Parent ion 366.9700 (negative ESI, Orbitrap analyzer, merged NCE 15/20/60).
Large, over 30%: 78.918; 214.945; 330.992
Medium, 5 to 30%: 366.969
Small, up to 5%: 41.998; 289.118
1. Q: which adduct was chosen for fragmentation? [M+Cl]-
2. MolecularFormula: C11H13BrN2O5
3. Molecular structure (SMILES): O=c1[nH]c(=O)n(C2CC(O)C(CO)O2)cc1C=CBr
4. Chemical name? Brivudine
